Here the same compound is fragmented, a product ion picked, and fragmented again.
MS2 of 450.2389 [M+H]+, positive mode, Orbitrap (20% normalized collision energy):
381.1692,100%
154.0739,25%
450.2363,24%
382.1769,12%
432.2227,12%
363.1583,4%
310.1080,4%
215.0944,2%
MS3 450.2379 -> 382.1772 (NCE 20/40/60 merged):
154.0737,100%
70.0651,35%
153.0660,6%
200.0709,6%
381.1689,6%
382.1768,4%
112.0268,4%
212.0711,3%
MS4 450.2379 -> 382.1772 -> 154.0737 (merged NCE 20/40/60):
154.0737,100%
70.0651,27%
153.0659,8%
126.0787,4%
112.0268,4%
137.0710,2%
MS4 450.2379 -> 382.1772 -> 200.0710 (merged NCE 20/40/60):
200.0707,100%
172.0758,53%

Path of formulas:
C26H32N3O4+ -(C5H8)-> C21H24N3O4+ -(C14H14NO2)-> C7H10N2O2+
C26H32N3O4+ -(C5H8)-> C21H24N3O4+ -(C9H14N2O2)-> C12H10NO2+
Question: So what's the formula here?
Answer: C26H31N3O4
Question: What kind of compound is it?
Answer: Benzopyrans / 1-benzopyrans
Question: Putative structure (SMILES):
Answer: C=CC(C)(C)C1(CC2NC(=O)C3CCCN3C2=O)C(=O)Nc2cc3c(cc21)C=CC(C)(C)O3
Question: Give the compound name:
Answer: Asperversiamide H
Question: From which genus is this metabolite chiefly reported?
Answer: Aspergillus
